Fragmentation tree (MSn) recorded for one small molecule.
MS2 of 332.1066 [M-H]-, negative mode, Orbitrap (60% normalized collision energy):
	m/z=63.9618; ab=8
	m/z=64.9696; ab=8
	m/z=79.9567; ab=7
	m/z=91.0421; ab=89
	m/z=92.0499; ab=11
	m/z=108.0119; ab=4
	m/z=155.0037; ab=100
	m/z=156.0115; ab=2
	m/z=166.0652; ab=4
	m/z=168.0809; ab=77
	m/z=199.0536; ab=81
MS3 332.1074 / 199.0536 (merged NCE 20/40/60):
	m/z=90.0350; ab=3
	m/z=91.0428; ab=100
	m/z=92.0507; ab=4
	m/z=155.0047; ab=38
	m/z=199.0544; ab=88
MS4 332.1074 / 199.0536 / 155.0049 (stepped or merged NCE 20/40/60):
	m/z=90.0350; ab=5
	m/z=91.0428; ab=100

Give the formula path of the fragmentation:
C16H18N3O3S-, minus C8H7NO gives C8H11N2O2S-, minus C2H6N gives C6H5NO2S-
FORMULA: C16H19N3O3S
SMILES: O=S(=O)(N(C)C)N(CC(=O)Nc1ccccc1)c1ccccc1
